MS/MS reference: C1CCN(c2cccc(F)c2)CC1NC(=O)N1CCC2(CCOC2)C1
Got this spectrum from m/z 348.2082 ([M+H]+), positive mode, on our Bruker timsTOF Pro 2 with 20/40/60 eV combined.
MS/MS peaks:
95.0295  72 "C6H4F+"
122.0405  179 "C7H5FN+"
128.1075  263 "C7H14NO+"
150.0719  210 "C9H9FN+"
176.0873  105 "C11H11FN+"
178.1033  999 "C11H13FN+"
221.1090  907 "C12H14FN2O+"
348.2086  940 "C19H27FN3O2+"
